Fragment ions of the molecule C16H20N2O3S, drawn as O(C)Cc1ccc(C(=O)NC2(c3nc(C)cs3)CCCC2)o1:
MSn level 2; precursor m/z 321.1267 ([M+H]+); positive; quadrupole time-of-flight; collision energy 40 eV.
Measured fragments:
Dominant [30-100%]: [166.069 [C9H12NS+]]
Intermediate [5-30%]: [100.023 [C4H6NS+], 138.038 [C7H8NS+]]
Minor [0-5%]: [112.022 [C5H6NS+], 151.046 [C8H9NS+], 164.054 [C9H10NS+]]
Collision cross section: 176.0
